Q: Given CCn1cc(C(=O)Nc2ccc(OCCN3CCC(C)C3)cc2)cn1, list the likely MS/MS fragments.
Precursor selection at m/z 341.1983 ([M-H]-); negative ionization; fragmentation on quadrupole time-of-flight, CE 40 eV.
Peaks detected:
107.0379 81
134.0239 13
214.0623 50
228.0784 32
229.0866 100
230.0992 3
